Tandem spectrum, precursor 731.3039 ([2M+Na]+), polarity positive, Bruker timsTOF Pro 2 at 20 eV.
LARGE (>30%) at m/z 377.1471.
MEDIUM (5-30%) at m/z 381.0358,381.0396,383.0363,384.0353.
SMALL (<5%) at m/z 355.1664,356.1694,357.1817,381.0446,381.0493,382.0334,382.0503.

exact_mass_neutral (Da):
354.1580
Molecular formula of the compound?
C20H22N2O4
What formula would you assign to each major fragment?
377.1471 C20H22N2NaO4+
